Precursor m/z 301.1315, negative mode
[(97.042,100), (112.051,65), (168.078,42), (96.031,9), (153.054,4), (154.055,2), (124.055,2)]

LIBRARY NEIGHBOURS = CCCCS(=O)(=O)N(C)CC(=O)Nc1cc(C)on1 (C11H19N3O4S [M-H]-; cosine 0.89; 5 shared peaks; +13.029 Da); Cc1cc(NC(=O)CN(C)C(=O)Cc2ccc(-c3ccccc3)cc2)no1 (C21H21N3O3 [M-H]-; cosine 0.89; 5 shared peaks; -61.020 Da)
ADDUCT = [M-H]-
NEUTRAL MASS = 302.1379
FORMULA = C15H18N4O3
SMILES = Cc1cc(NC(=O)CN(C)C(=O)C(N)c2ccccc2)no1
INSTRUMENT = Bruker timsTOF Pro 2
COLLISION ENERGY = 40 eV
CCS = 177.3
